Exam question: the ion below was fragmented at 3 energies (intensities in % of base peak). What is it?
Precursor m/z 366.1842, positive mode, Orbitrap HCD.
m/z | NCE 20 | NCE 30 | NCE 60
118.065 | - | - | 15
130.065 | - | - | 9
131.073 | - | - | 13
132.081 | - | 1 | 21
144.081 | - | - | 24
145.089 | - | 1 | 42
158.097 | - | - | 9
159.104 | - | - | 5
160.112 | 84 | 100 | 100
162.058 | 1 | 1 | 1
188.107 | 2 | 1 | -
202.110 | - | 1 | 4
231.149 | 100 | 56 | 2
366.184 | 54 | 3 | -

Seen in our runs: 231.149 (C14H19N2O+) tops the low-energy scan, 160.112 (C11H14N+) tops the high-energy scan.
Q: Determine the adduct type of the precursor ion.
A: [M+H]+
Q: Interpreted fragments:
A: 231.149 C14H19N2O+, 160.112 C11H14N+, 145.089 C10H11N+, 144.081 C10H10N+, 132.081 C9H10N+, 131.073 C9H9N+, 118.065 C8H8N+
Q: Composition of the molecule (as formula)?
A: C18H27N3O3S
Q: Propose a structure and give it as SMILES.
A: CN(C)c1ccc(C2(C(=O)NCCN3CCS(=O)(=O)CC3)CC2)cc1
